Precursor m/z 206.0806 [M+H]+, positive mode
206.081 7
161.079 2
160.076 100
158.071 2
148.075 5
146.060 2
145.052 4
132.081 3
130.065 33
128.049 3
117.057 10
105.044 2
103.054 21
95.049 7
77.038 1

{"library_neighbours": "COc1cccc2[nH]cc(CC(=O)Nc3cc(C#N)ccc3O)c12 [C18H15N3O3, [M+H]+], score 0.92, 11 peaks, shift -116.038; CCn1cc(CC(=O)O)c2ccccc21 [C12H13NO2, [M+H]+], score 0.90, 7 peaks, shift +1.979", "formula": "C11H11NO3", "smiles": "COc1cccc2[nH]cc(CC(=O)O)c12", "instrument": "Orbitrap ID-X", "collision_energy": "merged NCE 15/20/60"}
